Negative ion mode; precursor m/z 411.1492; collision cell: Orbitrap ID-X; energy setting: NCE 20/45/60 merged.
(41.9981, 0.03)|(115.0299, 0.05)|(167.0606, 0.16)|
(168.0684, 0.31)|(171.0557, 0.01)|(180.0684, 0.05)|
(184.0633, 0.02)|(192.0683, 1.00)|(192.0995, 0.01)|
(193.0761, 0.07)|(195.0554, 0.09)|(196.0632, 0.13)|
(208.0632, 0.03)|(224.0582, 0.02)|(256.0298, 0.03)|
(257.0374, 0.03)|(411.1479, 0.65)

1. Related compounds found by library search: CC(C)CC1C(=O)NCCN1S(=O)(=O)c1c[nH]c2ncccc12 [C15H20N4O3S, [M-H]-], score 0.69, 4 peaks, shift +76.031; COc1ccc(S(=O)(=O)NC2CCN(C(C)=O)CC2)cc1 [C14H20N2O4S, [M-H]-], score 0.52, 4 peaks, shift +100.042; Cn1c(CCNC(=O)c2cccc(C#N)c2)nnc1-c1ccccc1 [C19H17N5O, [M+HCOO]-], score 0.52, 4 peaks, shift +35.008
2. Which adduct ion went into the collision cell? [M-H]-
3. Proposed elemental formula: C21H24N4O3S
4. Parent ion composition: C21H23N4O3S-
5. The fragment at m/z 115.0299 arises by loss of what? C14H20N2O3S
6. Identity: N-CYCLOPENTYL-2-(N-METHYL2-PHENYL-1H-1,3-BENZODIAZOLE-5-SULFONAMIDO)ACETAMIDE
7. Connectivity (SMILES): CN(CC(=O)NC1CCCC1)S(=O)(=O)c1ccc2nc(-c3ccccc3)[nH]c2c1
